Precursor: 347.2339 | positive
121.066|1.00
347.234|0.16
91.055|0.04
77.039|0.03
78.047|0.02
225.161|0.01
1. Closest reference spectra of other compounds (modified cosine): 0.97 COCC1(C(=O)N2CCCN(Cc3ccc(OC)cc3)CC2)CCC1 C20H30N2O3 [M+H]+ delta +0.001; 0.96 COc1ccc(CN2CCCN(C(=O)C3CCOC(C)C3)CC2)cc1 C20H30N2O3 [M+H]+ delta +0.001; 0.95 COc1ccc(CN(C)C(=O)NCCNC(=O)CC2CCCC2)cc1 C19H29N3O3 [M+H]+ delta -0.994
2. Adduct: [M+H]+
3. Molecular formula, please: C20H30N2O3
4. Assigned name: 1-{4-[(4-methoxyphenyl)methyl]-1,4-diazepan-1-yl}-2-(oxan-2-yl)ethan-1-one
5. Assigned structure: COc1ccc(CN2CCCN(C(=O)CC3CCCCO3)CC2)cc1
6. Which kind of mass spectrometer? Bruker timsTOF Pro 2
7. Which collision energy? stepped 20/40/60 eV
8. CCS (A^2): 181.6
